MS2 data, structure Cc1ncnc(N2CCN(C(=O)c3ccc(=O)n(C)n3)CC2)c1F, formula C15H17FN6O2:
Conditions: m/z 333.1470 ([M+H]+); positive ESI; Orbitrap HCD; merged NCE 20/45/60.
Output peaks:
53.0384 [0.056] (C4H5+) | 95.0124 [0.074] | 109.0281 [0.059] | 109.0392 [0.040] (C5H5N2O+) | 127.0663 [0.024] | 137.0342 [0.445] (C6H5N2O2+) | 154.0772 [0.051] (C7H9FN3+) | 155.0448 [0.112] | 180.0765 [0.047] (C8H10N3O2+) | 206.0923 [0.292] (C10H12N3O2+) | 333.1467 [1.000] (C15H18FN6O2+)
